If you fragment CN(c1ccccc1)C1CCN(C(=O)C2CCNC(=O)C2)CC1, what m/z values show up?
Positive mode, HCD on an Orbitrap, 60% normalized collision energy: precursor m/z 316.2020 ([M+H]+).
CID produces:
55.0176 9
55.0540 47
56.0493 28
67.0540 10
70.0648 10
84.0805 100
98.0598 34
108.0805 10
109.0758 41
125.0708 10
126.0547 34
135.0916 19
155.0814 47
163.0867 9
181.0974 13
209.1289 11
